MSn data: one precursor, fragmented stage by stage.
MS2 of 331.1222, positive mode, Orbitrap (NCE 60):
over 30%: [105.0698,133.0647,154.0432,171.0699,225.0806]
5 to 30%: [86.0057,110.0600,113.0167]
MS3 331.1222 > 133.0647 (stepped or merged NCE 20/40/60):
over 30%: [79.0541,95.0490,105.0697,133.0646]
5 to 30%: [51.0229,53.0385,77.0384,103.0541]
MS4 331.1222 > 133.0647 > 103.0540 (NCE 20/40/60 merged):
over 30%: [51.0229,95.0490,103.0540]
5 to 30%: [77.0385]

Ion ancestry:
C16H19N4O2S+ -(C7H10N4OS)-> C9H9O+ -(CH2O)-> C8H7+
1. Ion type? [M+H]+
2. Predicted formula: C16H18N4O2S
3. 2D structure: Cc1nnc(N2CC(NC(=O)C3CCc4ccccc4O3)C2)s1
